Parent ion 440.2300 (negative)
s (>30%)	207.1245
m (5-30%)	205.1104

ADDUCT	[M+HCOO]-
CANDIDATE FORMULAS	C22H29N5O2 (-0.8 ppm), C21H34ClN3O2 (-5.5 ppm), C18H37NO6S (-6.0 ppm), C17H35FN3O4P (-7.9 ppm), C18H35ClFN3O3 (-8.4 ppm); 37 CHNOPSFCl formulas within 10 ppm
FORMULA	C22H29N5O2
PRECURSOR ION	C23H30N5O4-
SMILES	COc1ccnc(NC2CCN(C(=O)NC(c3ccccc3)C3CCC3)CC2)n1
NAME	N-[cyclobutyl(phenyl)methyl]-4-[(4-methoxypyrimidin-2-yl)amino]piperidine-1-carboxamide
INSTRUMENT	Bruker timsTOF Pro 2
COLLISION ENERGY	40 eV
CCS	217.0
